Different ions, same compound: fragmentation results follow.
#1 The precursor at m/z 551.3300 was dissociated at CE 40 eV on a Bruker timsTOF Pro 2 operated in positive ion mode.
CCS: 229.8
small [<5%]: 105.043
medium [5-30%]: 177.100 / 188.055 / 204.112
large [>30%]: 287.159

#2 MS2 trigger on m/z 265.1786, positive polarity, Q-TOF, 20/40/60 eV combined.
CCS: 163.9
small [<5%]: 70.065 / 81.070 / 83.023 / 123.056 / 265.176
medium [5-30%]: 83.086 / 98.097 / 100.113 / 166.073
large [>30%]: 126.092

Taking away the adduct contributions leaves 264.1704 from 551.3300 as [2M+Na]+, 264.1713 from 265.1786 as [M+H]+.
formula: C12H20N6O
fragments: from the [M+H]+ precursor, 166.073 C6H8N5O+; 126.092 C7H12NO+; 100.113 C6H14N+; 98.097 C6H12N+; 83.086 C6H11+
smiles: CCC1CCCN1C(=O)NCc1nnnn1C1CC1
